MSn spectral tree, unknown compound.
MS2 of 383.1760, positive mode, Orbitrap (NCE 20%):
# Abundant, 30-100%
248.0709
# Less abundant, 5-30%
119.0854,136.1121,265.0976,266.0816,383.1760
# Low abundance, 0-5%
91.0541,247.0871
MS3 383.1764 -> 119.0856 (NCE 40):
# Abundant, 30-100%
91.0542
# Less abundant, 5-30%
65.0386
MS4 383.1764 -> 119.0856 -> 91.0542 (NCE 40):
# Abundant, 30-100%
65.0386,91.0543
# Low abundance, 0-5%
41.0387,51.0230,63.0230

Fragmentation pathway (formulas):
C25H23N2O2+ -(C16H12N2O2)-> C9H11+ -(C2H4)-> C7H7+
1. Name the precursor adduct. [M+H]+
2. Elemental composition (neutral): C25H22N2O2
3. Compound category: Organoheterocyclic compounds / Quinolines and derivatives
4. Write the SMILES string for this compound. CCC(NC(=O)c1c(O)c(-c2ccccc2)nc2ccccc12)c1ccccc1
